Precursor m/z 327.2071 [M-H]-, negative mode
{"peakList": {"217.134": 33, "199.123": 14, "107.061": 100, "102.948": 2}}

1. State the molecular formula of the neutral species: C20H28N2O2
2. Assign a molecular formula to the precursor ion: C20H27N2O2-
3. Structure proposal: O=C(Nc1ccccc1NC(=O)C1CCCCC1)C1CCCCC1
4. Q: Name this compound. N-{2-[(cyclohexylcarbonyl)amino]phenyl}cyclohexanecarboxamide
5. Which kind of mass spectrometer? Orbitrap ID-X
6. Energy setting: NCE 60
